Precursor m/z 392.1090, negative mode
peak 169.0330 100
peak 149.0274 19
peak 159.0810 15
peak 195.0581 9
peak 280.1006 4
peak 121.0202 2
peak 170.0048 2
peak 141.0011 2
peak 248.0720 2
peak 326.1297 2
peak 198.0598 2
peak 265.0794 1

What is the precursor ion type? [M-H]-. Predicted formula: C18H18ClF2N5O. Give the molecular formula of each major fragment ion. 280.1006 C15H11FN5-, 195.0581 C11H12ClO-, 169.0330 C6H3F2N4-, 159.0810 C11H11O-, 149.0274 C6H2FN4-. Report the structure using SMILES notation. c1(NCC2(c3ccc(Cl)cc3)CCOCC2)ccc2nnc(C(F)F)n2n1. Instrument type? Bruker timsTOF Pro 2. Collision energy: 40 eV. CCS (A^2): 194.2.
